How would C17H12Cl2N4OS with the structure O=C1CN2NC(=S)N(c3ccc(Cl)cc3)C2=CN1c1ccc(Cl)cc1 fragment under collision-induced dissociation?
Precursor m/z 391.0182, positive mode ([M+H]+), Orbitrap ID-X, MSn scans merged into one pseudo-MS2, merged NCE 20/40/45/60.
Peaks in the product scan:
<peaks>
- [59.9902 15]
- [75.0228 10]
- [87.0010 9]
- [127.0183 10]
- [131.0603 7]
- [139.0057 8]
- [140.0261 35]
- [152.0262 10]
- [165.0215 28]
- [166.0293 11]
- [179.0371 18]
- [180.0449 26]
- [203.0512 8]
- [224.0044 12]
- [238.0199 100]
- [391.0178 72]
</peaks>
